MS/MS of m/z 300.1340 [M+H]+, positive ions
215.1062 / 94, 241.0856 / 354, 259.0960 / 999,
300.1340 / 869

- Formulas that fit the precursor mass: C11H18ClN7O (+2.0 ppm), C9H23ClN5O2P (-3.6 ppm), C11H20F3N3OS (-4.0 ppm); 17 CHNOPSFCl formulas within 5 ppm
- Provide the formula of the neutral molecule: C11H18ClN7O
- What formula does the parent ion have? C11H19ClN7O+
- Exercise: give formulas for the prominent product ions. 241.0856 C10H14ClN4O+, 215.1062 C9H16ClN4+
- Does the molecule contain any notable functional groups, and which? guanidine, aryl chloride
- Proposed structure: CCN(c1nc(N)c(C(=O)N=C(N)N)nc1Cl)C(C)C
- Assigned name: EIPA
- Which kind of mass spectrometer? Orbitrap ID-X
- Collision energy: NCE 20
